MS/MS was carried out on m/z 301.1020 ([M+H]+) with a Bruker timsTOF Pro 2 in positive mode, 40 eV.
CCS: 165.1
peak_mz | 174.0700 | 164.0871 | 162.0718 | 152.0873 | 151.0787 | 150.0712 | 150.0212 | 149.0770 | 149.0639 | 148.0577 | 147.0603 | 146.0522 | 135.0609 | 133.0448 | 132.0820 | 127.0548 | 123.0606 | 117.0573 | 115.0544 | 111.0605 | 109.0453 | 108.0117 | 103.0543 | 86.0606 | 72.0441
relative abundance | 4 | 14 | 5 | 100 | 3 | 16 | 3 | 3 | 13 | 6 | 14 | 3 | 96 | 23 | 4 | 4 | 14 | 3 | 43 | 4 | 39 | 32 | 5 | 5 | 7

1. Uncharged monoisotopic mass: 300.0944
2. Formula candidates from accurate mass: C11H11F3N6O (+0.3 ppm), C13H17FN2O3S (+1.1 ppm), C15H21ClO2S (-1.2 ppm); 48 CHNOPSFCl formulas within 10 ppm
3. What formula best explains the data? C13H17FN2O3S
4. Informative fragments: 109.0453 = fluorobenzyl
5. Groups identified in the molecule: amide; sulfonamide; benzene ring; aryl fluoride
6. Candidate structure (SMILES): CN(C)S(=O)(=O)CC(=O)NC1CC1c1cccc(F)c1
7. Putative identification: 2-(dimethylsulfamoyl)-N-[2-(3-fluorophenyl)cyclopropyl]acetamide
